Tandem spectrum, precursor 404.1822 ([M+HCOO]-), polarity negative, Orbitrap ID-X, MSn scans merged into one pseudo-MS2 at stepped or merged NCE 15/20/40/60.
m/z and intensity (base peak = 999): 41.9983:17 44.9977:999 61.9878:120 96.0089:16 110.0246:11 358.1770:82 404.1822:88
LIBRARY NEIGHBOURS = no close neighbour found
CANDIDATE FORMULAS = C19H25N3O4 (-1.4 ppm), C18H28F2NO2P (+4.0 ppm), C13H30ClN3O6 (+4.7 ppm); 24 CHNOPSFCl formulas within 5 ppm
FORMULA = C19H25N3O4
NEUTRAL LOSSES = CH2O2 (formic acid from the adduct) to 358.1770
SMILES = CC(=O)NC1CCC(NC(=O)CN2C(=O)C3C4C=CC(C4)C3C2=O)CC1
